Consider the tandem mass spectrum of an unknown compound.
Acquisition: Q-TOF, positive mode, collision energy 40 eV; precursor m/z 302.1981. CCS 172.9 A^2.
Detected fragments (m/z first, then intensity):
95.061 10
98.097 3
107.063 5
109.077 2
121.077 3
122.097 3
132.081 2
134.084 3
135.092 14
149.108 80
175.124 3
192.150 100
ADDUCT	[M+H]+
PRECURSOR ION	C16H24N5O+
FORMULA	C16H23N5O
SMILES	C1CC1c1noc(C(C)N2Cc3cn[nH]c3CC(C)(C)C2)n1
